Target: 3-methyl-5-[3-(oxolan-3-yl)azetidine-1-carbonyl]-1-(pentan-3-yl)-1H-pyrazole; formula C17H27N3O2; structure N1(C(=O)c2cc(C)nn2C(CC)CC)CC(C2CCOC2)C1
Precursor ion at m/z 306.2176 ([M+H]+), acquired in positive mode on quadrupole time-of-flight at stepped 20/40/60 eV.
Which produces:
108.056; 37 / 109.040; 999 / 110.097; 23
128.108; 45 / 138.067; 115 / 236.140; 691
306.217; 65
CCS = 176.7
